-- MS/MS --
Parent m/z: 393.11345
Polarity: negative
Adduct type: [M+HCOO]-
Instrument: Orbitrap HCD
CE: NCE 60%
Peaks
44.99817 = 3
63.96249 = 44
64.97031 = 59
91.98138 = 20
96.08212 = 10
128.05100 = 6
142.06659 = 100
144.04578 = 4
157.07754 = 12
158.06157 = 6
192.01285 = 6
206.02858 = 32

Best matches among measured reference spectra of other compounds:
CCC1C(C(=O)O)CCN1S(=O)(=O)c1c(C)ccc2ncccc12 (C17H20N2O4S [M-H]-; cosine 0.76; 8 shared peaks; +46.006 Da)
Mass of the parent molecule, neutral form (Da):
348.1144
Formula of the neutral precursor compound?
C17H20N2O4S
Which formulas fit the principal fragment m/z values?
206.02858 C10H8NO2S-; 142.06659 C10H8N-; 91.98138 CH2NO2S-; 64.97031 HO2S-; 63.96249 O2S-
Translate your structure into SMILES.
CCC1C(C(=O)O)CCN1S(=O)(=O)c1c(C)ccc2cccnc12
